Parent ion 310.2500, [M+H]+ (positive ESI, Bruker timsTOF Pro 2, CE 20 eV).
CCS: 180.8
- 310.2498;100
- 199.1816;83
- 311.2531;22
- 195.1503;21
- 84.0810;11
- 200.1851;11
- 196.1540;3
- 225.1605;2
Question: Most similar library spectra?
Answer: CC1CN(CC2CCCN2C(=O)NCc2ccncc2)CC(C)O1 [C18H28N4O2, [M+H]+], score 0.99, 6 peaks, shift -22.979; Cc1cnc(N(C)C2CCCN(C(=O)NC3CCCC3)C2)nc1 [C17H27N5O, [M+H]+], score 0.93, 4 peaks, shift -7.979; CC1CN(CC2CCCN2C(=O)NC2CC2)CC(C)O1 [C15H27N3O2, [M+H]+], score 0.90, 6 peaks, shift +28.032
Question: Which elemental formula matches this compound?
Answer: C17H31N3O2
Question: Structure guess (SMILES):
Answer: CC1CN(CC2CCCN2C(=O)NCC2CCC2)CC(C)O1
Question: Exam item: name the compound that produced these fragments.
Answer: N-(cyclobutylmethyl)-2-[(2,6-dimethylmorpholin-4-yl)methyl]pyrrolidine-1-carboxamide
